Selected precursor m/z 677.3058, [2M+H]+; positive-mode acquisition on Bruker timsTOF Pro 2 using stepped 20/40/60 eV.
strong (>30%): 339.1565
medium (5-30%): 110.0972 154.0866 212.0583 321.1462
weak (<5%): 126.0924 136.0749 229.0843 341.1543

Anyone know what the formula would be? C17H18N6O2. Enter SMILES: N#Cc1cccnc1-n1cc(NC(=O)N2CCC3CCC(O)C32)cn1.
